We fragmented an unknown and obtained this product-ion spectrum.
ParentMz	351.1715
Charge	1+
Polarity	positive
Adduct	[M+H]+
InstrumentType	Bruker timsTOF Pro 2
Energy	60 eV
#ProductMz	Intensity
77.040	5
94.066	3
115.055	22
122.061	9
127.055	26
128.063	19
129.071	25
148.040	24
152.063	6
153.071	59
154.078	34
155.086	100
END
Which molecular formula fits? C21H22N2O3. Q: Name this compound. methyl 3,5-dimethyl-4-{[1-(naphthalen-2-yl)ethyl]carbamoyl}-1H-pyrrole-2-carboxylate. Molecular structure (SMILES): COC(=O)c1[nH]c(C)c(C(=O)NC(C)c2ccc3ccccc3c2)c1C.
